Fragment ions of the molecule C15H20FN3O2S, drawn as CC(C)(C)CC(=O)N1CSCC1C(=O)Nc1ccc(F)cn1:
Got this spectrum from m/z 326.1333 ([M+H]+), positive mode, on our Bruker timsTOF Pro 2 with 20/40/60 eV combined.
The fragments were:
88.0217	100	C3H6NS+
99.0810	25	C6H11O+
113.0515	17	C5H6FN2+
125.0516	16	C6H6FN2+
186.0953	29	C9H16NOS+
214.0901	53	C10H16NO2S+
228.0607	37	C9H11FN3OS+
326.1335	17	C15H21FN3O2S+
Collision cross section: 175.6
